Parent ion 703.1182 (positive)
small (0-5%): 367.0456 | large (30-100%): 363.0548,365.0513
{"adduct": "[2M+Na]+", "formula": "C15H17ClN2O3S", "instrument": "Bruker timsTOF Pro 2", "collision_energy": "40 eV", "ccs": "257.5"}
